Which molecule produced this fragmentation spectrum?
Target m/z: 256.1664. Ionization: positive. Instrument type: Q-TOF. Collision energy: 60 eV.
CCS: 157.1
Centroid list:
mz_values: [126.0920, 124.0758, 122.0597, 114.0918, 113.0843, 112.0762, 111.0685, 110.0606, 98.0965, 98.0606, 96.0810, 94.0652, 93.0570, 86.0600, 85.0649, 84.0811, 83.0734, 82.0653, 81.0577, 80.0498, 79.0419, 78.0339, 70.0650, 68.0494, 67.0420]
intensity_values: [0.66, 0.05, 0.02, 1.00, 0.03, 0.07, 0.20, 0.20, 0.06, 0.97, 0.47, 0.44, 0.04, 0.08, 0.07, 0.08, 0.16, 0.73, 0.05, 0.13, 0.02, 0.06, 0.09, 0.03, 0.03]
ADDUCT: [M+H]+
FORMULA: C12H21N3O3
NAME: 1-[2-(azetidin-1-yl)-2-oxoethyl]-2-(methoxymethyl)pyrrolidine-2-carboxamide
SMILES: COCC1(C(N)=O)CCCN1CC(=O)N1CCC1
